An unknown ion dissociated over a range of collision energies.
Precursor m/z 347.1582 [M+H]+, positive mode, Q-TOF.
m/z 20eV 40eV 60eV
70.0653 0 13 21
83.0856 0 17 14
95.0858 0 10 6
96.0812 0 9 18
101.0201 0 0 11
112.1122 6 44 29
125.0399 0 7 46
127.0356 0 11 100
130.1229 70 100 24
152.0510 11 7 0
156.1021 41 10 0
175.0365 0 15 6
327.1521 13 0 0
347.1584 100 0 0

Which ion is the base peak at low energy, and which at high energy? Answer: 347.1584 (C16H22F3N2O3+) and 127.0356 (C7H5F2+), respectively.
{"fragments": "327.1521 C16H21F2N2O3+, 175.0365 C8H6F3O+, 156.1021 C8H14NO2+, 152.0510 C8H7FNO+, 130.1229 C7H16NO+, 127.0356 C7H5F2+, 125.0399 C7H6FO+, 112.1122 C7H14N+", "formula": "C16H21F3N2O3", "smiles": "CC1(CO)CCN(C(=O)NCc2c(F)cccc2OC(F)F)CC1"}
